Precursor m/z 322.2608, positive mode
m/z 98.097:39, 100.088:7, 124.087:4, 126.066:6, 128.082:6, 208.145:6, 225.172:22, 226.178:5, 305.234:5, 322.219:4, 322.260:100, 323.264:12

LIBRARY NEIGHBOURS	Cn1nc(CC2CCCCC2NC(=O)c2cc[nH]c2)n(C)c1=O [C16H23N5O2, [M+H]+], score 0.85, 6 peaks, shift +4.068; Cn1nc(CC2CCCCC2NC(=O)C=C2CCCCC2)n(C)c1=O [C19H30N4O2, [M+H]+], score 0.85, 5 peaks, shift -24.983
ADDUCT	[M+H-H2O]+
NEUTRAL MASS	339.2634
FORMULA	C17H33N5O2
FRAGMENTS	225.172 C11H21N4O+; 128.082 C5H10N3O+; 126.066 C5H8N3O+; 100.088 C4H10N3+; 98.097 C6H12N+
SMILES	NCC(CNC(=O)C1(N)CCCCC1)NC(=O)C1(N)CCCCC1
INSTRUMENT	Bruker timsTOF Pro 2
COLLISION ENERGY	stepped 20/40/60 eV
CCS	184.4
